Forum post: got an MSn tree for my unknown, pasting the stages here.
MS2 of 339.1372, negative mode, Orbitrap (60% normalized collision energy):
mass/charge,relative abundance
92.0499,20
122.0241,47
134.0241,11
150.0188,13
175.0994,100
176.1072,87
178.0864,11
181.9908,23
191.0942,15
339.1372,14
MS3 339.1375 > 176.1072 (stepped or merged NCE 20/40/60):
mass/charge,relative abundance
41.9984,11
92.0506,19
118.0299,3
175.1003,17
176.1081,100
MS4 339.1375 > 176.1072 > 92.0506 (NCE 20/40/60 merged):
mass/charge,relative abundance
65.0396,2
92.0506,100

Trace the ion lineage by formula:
C16H23N2O4S- -(C5H9NO3S)-> C11H14NO- -(C5H8O)-> C6H6N-
ADDUCT: [M-H]-
FORMULA: C16H24N2O4S
SMILES: CC(C)(C)C(=O)Nc1ccc(S(=O)(=O)NCC2CCCO2)cc1
